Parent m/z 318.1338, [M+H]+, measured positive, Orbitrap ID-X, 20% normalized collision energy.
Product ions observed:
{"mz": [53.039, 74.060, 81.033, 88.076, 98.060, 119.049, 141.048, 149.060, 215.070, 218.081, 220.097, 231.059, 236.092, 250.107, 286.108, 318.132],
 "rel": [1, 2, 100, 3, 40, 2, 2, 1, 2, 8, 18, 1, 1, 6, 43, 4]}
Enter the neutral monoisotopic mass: 317.1263
Elemental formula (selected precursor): C17H20NO5+
MS2 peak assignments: 286.108 C16H16NO4+, 250.107 C13H16NO4+, 220.097 C12H14NO3+, 218.081 C12H12NO3+, 98.060 C5H8NO+, 88.076 C4H10NO+, 81.033 C5H5O+
Peak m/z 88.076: C4H10NO+
Losses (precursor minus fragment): CH4O (methanol) to 286.108
Neutral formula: C17H19NO5
What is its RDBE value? 9
Key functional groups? amide, methoxy, benzene ring, furan
Enter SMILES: COCCN(Cc1ccoc1)C(=O)C1COc2ccccc2O1
